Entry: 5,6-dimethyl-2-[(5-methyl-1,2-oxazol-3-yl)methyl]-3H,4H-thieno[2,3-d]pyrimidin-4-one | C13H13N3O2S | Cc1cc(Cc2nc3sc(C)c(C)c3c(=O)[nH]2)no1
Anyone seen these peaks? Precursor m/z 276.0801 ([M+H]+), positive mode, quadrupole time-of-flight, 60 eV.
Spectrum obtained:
{"mz_array": [77.0389, 92.0498, 94.0651, 96.0442, 97.0110, 104.0497, 110.0192, 111.0266, 123.0141, 138.0380, 151.0328, 166.0327],
 "intensity_array": [15, 13, 15, 12, 21, 16, 13, 30, 12, 34, 11, 100],
 "label": ["", "", "", "C5H6NO+", "", "", "", "", "", "", "C7H7N2S+", ""]}
